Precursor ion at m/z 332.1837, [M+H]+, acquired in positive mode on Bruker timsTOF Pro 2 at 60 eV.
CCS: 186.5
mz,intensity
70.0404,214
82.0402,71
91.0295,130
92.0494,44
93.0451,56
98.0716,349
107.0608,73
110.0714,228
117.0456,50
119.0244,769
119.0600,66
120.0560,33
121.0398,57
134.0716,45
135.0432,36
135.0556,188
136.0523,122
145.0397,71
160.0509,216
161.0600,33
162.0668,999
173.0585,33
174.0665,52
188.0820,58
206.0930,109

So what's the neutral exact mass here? 331.1757
Give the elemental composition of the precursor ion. C15H22N7O2+
Fragment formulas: 162.0668 C8H8N3O+; 160.0509 C8H6N3O+; 135.0556 C7H7N2O+; 119.0244 C6H3N2O+; 110.0714 C5H8N3+; 98.0716 C4H8N3+; 91.0295 C5H3N2+; 70.0404 C2H4N3+
Formula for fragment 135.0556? C7H7N2O+
Neutral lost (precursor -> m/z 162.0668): C7H14N4O
What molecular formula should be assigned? C15H21N7O2
Number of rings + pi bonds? 9
Present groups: aniline nitrogen; urea; pyridine; morpholine
Q: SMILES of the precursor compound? CCn1cnnc1CNC(=O)Nc1ccc(N2CCOCC2)nc1
